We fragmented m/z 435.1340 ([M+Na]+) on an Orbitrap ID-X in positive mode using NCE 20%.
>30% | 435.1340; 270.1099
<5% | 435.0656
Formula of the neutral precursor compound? C22H24N2O4S. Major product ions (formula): 270.1099 C14H17NNaO3+. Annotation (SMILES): COc1ccccc1OCC(=O)N1CCC(Oc2nc3c(C)cccc3s2)CC1.
